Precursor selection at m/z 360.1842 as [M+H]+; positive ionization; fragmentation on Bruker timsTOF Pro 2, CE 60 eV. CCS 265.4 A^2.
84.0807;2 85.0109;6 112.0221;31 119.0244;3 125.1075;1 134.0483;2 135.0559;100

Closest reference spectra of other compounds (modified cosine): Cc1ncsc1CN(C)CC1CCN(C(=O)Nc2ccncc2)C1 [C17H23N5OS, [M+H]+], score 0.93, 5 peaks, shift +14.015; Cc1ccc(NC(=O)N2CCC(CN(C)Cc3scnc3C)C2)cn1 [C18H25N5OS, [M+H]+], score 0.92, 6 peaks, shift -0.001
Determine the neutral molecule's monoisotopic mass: 359.1780
Give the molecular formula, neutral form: C18H25N5OS
What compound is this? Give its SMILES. Cc1cc(NC(=O)N2CCC(CN(C)Cc3scnc3C)C2)ccn1
